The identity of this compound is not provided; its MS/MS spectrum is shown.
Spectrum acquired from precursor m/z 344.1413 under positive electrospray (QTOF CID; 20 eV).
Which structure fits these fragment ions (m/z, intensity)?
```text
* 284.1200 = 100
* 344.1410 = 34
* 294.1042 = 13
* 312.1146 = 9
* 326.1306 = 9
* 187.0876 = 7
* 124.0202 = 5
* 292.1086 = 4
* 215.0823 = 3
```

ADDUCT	[M+H]+
NEUTRAL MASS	343.1332
FORMULA	C18H18FN3O3
RDBE	11
GROUPS	amide, methoxy, benzene ring, pyridine, aryl fluoride
NAME	3-fluoro-N-[1-(2-methoxyacetyl)-1,2,3,4-tetrahydroquinolin-7-yl]pyridine-2-carboxamide
SMILES	COCC(=O)N1CCCc2ccc(NC(=O)c3ncccc3F)cc21
